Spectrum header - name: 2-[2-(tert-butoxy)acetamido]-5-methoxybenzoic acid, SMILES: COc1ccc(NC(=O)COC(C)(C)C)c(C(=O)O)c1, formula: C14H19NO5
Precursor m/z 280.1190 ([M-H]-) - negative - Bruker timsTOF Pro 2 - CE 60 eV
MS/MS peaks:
big peaks (>30%)	78.035 / 106.030 [C6H4NO-] / 107.038 [C6H5NO-] / 134.025 [C7H4NO2-]
